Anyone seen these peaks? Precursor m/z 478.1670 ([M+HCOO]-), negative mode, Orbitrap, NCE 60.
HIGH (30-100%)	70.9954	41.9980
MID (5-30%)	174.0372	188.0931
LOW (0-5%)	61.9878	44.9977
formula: C22H23N7OS
diagnostic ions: 41.9980 = cyanate
smiles: Cc1cc(C)n(-c2cc(NCCNC(=O)c3sc(-c4ccccc4)nc3C)ncn2)n1
